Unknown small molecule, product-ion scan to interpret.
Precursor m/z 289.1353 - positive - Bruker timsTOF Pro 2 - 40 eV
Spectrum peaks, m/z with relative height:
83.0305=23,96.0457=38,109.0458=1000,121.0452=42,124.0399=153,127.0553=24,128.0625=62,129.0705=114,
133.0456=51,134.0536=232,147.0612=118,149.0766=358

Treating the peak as [M+H]+ leaves a neutral of 289.1353 - 1.0073 = 288.1280 Da.
Candidates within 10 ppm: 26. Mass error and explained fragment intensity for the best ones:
C13H18F2N2O3 -1.8 ppm, 83%
C16H17FN2O2 +2.1 ppm, 99%
C11H18ClFN6 +5.1 ppm, 83%
C9H14F2N8O +7.5 ppm, 93%
C13H21FN2O2S -9.6 ppm, 82%
Chosen: C16H17FN2O2. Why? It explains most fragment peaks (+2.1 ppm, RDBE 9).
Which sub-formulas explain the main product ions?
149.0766 C10H10F+, loss of C6H8N2O2
147.0612 C10H8F+, loss of C6H10N2O2
134.0536 C9H7F+, loss of C7H11N2O2
133.0456 C9H6F+, loss of C7H12N2O2
128.0625 C10H8+, loss of C6H10FN2O2
124.0399 C6H6NO2+, loss of C10H12FN
109.0458 C7H6F+, loss of C9H12N2O2; fluorobenzyl
Observed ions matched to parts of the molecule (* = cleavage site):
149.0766 *C1CC(c2ccccc2F)C1
147.0612 *C1CC(c2ccccc2F)C1
134.0536 *CC(C*)c1ccccc1F
133.0456 *CC(C*)c1ccccc1F
Best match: CCc1nc(C(=O)NC2CC(c3ccccc3F)C2)co1 [C16H17FN2O2]
